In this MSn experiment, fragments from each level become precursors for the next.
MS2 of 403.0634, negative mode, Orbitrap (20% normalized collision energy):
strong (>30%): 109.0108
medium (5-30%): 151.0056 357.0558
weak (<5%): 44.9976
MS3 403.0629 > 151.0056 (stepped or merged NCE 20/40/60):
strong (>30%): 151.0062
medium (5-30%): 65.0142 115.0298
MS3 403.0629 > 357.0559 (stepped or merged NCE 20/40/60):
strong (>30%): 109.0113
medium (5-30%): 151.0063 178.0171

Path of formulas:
C18H16ClN4O3S- -(CH2O2)-> C17H14ClN4OS-
Selected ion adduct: [M+HCOO]-
What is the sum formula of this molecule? C17H15ClN4OS
Annotation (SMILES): O=C(NCCSc1ccccc1)c1cc(-n2cnnc2)ccc1Cl
